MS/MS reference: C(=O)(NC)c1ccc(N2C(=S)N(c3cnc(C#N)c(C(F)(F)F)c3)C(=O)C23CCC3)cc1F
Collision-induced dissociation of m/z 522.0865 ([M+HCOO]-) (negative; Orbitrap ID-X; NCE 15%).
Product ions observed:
44.9978 64
249.1034 100
337.0703 58
437.0701 8 C19H13F4N4O2S-
476.0790 16 C21H14F4N5O2S-
478.0949 40 C21H16F4N5O2S-
